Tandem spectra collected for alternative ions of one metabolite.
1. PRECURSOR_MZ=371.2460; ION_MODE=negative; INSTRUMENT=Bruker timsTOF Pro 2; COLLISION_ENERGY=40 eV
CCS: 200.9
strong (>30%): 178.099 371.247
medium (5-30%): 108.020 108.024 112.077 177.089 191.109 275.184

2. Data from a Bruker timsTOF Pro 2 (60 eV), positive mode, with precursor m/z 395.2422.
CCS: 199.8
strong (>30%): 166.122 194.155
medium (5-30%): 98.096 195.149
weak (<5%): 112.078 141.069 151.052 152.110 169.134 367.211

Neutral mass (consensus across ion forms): 372.2533 from 371.2460 as [M-H]-, 372.2530 from 395.2422 as [M+Na]+
Formula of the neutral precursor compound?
C21H32N4O2
Peak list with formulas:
from the [M+Na]+ precursor, 194.155 C12H20NO+, 166.122 C10H16NO+, 98.096 C6H12N+
Assigned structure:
O=C(CC1CCC1)Nc1cnn(CC2CCCCN2C(=O)CC2CCC2)c1
